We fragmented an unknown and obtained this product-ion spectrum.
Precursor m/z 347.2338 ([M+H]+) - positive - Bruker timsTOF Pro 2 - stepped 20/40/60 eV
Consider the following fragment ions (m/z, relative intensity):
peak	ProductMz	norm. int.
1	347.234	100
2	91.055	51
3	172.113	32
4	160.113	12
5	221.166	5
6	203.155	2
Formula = C20H30N2O3
Smiles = CN(CC1(O)CCN(Cc2ccccc2)C1)C(=O)C1(O)CC(C)(C)C1
